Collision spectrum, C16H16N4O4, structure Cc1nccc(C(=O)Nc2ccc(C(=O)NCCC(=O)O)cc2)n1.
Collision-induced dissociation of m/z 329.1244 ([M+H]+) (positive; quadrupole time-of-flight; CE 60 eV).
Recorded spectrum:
**+++ (>30%)** 90.0342 [C6H4N+], 93.0453 [C5H5N2+], 118.0293 [C7H4NO+], 146.0248 [C8H4NO2+]
**++ (5-30%)** 66.0340 [C4H4N+], 93.0338, 121.0289
**+ (<5%)** 65.0384, 116.0498 [C8H6N+]
CCS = 184.8
